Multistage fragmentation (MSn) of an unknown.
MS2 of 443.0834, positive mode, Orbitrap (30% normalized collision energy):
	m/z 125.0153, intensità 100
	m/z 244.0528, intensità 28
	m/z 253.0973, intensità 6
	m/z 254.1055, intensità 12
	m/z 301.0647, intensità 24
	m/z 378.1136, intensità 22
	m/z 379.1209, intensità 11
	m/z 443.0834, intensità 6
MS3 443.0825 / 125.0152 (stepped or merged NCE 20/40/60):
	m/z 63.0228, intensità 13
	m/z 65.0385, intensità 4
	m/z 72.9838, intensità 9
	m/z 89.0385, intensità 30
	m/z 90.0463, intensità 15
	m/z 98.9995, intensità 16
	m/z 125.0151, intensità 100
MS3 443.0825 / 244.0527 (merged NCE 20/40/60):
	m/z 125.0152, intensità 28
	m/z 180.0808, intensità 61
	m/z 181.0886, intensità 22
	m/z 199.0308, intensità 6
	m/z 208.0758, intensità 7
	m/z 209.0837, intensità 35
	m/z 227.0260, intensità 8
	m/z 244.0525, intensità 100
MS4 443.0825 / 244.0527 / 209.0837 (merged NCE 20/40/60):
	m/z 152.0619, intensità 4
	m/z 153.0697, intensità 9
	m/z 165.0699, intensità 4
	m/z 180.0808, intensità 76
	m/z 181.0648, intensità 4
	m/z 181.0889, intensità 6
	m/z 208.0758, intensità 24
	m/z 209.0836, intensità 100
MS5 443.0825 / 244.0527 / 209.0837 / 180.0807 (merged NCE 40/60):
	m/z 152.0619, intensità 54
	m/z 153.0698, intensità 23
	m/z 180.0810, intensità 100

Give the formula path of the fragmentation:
C22H20ClN2O4S+, minus C15H14N2O4S gives C7H6Cl+
Adduct: [M+H]+
Formula: C22H19ClN2O4S
Smiles: Cc1ccc2c(c1)N(C)C(=O)c1cc(NS(=O)(=O)Cc3ccccc3Cl)ccc1O2
